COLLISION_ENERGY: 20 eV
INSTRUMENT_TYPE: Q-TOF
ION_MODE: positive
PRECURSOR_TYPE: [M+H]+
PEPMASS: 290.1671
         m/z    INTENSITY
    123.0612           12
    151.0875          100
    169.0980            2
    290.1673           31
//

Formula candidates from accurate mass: C13H21F2N3O2 (-1.2 ppm), C8H22ClF2N7 (+1.7 ppm), C16H20FN3O (+2.7 ppm), C14H25FNO2P (-3.0 ppm); 13 CHNOPSFCl formulas within 10 ppm
What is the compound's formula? C16H20FN3O
Determine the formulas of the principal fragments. 151.0875 C8H11N2O+, 123.0612 C8H8F+
Anyone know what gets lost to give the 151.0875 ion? C8H10FN
Proposed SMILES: CC(C)Cc1cc(C(=O)NCCc2ccc(F)cc2)[nH]n1
